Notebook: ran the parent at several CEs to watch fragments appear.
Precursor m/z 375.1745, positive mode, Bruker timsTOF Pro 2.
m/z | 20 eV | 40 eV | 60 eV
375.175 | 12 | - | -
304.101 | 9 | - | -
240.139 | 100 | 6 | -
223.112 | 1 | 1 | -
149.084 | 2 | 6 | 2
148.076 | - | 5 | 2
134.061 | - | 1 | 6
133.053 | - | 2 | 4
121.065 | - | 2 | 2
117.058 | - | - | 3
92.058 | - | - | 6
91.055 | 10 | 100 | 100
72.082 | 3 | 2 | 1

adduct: [M+H]+
fragments: 91.055 C7H7+
formula: C20H26N2O3S
smiles: COc1ccc(C(CNS(=O)(=O)Cc2ccccc2)N2CCCC2)cc1
